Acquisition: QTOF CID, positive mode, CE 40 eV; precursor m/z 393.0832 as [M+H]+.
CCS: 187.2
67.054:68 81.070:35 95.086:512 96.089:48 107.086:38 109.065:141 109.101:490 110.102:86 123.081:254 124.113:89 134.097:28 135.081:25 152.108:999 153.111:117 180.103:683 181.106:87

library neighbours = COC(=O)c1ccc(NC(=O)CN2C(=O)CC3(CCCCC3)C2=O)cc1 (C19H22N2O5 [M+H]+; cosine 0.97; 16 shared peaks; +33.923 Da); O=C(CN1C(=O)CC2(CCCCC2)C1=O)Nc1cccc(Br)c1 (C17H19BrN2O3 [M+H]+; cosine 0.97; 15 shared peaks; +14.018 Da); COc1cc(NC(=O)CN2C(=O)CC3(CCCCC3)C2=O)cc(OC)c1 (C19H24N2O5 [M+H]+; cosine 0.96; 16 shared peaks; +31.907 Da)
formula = C18H21BrN2O3
fragments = 180.103 C10H14NO2+, 152.108 C9H14NO+, 124.113 C8H14N+, 123.081 C8H11O+, 109.101 C8H13+, 109.065 C7H9O+, 95.086 C7H11+, 67.054 C5H7+
groups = amide, imide, benzene ring, aryl bromide
smiles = Cc1ccc(NC(=O)CN2C(=O)CC3(CCCCC3)C2=O)cc1Br
